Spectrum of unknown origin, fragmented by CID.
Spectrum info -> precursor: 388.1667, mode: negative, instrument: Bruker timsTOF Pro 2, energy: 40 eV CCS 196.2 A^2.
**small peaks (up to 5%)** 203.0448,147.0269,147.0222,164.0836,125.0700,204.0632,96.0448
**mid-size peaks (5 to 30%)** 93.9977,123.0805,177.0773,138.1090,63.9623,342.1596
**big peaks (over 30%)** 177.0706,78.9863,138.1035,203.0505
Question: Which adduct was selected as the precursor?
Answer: [M+HCOO]-
Question: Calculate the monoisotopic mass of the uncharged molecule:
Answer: 343.1678
Question: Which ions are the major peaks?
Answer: 342.1596 C14H24N5O3S-, 177.0706 C6H13N2O2S-, 147.0222 C4H7N2O2S-, 138.1035 C7H12N3-, 93.9977 CH4NO2S-, 78.9863 CH3O2S-, 63.9623 O2S-
Question: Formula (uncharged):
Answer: C14H25N5O3S
Question: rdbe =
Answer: 5
Question: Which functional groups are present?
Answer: sulfonamide, urea, piperidine, pyrazole
Question: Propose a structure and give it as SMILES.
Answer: CC(C)c1nn(C)cc1NC(=O)NC1CCN(S(C)(=O)=O)CC1
Question: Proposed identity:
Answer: 1-(1-methanesulfonylpiperidin-4-yl)-3-[1-methyl-3-(propan-2-yl)-1H-pyrazol-4-yl]urea
